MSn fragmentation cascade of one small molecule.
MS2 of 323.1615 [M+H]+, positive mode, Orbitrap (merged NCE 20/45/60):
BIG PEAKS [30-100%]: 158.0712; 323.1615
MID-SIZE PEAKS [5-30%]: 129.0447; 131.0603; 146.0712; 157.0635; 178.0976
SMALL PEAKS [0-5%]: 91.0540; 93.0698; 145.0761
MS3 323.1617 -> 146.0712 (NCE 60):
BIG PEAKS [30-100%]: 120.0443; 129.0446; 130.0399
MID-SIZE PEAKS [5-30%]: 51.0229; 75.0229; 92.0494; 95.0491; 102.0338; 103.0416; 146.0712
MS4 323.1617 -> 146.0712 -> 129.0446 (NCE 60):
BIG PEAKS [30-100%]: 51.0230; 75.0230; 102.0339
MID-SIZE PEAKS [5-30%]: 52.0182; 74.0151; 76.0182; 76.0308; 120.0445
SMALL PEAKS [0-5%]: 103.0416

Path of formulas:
C17H19N6O+ -(C9H11N3O)-> C8H8N3+ -(H3N)-> C8H5N2+
Q: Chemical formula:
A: C17H18N6O
Q: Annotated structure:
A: O=c1[nH]nc(C2C(C3CC3)CCN2c2ncnc3ccccc23)[nH]1
Q: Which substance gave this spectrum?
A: 3-[3-cyclopropyl-1-(quinazolin-4-yl)pyrrolidin-2-yl]-4,5-dihydro-1H-1,2,4-triazol-5-one
